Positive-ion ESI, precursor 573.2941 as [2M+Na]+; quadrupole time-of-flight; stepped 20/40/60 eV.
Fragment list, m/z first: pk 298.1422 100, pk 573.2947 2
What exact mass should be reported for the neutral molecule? 275.1521. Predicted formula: C16H21NO3. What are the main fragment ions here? 298.1422 C16H21NNaO3+.
